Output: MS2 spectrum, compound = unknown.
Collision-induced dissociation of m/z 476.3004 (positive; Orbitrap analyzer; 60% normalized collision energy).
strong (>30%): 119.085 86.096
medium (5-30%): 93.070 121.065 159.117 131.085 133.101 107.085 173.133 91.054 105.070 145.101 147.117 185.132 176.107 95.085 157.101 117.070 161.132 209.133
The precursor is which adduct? [M+H]+
Mass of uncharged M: 475.2934
What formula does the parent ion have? C27H42NO6+
Calculated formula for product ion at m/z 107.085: C8H11+
What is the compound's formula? C27H41NO6
Compound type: Phenylpropanoids and polyketides > Macrolides and analogues
Functional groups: lactone; lactam; alcohol
Please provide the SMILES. CC1=CC2C=C(C)C(C)C3C(CC(C)C)NC(=O)C23OC(=O)CC2OC(C)(C)OC2C(O)CC1
